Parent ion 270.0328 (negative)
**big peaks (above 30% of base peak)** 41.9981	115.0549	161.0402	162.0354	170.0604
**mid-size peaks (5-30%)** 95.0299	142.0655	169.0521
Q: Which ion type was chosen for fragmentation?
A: [M-H]-
Q: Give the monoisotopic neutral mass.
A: 271.0411
Q: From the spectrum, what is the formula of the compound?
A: C12H11ClFNO3
Q: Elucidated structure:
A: O=C(O)C1CCCN1C(=O)c1cccc(F)c1Cl
Q: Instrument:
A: Orbitrap ID-X
Q: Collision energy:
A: NCE 60%
